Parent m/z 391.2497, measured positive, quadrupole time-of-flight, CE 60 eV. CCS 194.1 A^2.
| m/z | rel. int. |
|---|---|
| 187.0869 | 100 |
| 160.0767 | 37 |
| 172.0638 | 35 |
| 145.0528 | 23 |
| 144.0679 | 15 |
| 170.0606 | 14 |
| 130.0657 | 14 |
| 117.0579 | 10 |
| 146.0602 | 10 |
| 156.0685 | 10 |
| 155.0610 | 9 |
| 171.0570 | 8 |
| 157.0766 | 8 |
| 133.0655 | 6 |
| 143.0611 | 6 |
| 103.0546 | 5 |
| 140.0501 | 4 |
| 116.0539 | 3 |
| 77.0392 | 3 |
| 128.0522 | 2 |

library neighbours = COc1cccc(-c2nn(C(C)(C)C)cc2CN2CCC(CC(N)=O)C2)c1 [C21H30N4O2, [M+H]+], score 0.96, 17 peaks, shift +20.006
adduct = [M+H]+
formula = C24H30N4O
precursor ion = C24H31N4O+
fragments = 187.0869 C11H11N2O+; 172.0638 C10H8N2O+; 170.0606 C11H8NO+; 144.0679 C9H8N2+; 130.0657 C9H8N+
groups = methoxy, tertiary amine, benzene ring, pyridine, pyrrolidine, pyrazole
smiles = COc1cccc(-c2nn(C(C)(C)C)cc2CN2CCCC2c2ccncc2)c1
